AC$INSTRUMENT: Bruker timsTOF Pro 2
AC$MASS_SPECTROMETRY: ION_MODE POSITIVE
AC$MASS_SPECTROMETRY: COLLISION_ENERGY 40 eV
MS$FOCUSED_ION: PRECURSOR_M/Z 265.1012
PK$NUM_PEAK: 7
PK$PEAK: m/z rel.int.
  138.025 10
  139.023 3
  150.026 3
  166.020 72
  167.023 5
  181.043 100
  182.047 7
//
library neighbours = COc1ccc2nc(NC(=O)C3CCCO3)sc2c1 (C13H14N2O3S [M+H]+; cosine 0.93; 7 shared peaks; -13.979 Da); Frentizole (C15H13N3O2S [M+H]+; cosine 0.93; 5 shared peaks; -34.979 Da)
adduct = [M+H]+
candidate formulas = C13H13F5 (+0.7 ppm), C7H15F3N2O5 (+2.3 ppm), C13H16N2O2S (+2.6 ppm), C18H13FO (-4.2 ppm), C5H12F4N6O2 (-7.1 ppm); 25 CHNOPSFCl formulas within 10 ppm
formula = C13H16N2O2S
fragments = 181.043 C8H9N2OS+, 166.020 C7H6N2OS+, 150.026 C7H6N2S+, 138.025 C6H6N2S+
groups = amide, methoxy, benzene ring, thiazole
smiles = COc1ccc2nc(NC(=O)CC(C)C)sc2c1
